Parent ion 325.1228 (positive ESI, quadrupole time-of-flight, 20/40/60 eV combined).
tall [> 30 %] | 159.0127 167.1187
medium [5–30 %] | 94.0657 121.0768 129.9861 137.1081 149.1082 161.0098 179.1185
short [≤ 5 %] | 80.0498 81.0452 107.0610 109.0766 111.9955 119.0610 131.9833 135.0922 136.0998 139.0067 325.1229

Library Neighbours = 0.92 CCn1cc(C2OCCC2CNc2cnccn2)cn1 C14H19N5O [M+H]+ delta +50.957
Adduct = [M+H]+
Formula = C15H18ClFN4O
Smiles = CCn1cc(C2OCCC2CNc2ncc(Cl)cc2F)cn1
